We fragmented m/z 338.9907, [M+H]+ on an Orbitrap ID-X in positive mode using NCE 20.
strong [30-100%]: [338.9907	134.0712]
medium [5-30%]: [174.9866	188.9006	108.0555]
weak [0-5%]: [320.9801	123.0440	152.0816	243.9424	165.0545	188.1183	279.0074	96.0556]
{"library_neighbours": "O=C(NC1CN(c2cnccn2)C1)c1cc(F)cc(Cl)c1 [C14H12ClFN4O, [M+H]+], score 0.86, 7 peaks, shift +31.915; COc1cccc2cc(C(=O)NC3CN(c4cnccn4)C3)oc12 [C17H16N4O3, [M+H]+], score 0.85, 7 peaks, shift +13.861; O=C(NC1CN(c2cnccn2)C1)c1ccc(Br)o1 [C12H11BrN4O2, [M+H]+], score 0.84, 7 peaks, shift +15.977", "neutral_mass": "337.9837", "formula": "C12H11BrN4OS", "fragments": "320.9801 C12H10BrN4S+; 188.9006 C5H2BrOS+; 134.0712 C7H8N3+; 108.0555 C5H6N3+", "smiles": "O=C(NC1CN(c2cnccn2)C1)c1cc(Br)cs1"}
